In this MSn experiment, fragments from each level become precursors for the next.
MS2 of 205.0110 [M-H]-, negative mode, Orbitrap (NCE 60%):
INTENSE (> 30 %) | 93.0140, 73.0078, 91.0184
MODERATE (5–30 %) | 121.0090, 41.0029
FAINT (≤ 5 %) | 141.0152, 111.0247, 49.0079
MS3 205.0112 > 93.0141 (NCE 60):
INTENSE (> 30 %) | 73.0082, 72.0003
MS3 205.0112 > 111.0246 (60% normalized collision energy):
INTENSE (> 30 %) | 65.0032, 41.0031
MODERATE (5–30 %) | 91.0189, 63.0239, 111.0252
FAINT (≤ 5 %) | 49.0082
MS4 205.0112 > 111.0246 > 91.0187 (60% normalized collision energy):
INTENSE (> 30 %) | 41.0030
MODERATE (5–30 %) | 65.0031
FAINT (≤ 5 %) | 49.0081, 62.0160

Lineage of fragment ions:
C8H4F3O3- -(C2H2F2O3)-> C6H2F-
C8H4F3O3- -(C2F2O2)-> C6H4FO- -(FH)-> C6H3O-
{"formula": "C8H5F3O3", "smiles": "O=C(O)c1ccc(OC(F)F)c(F)c1", "name": "4-(difluoromethoxy)-3-fluorobenzoic acid"}
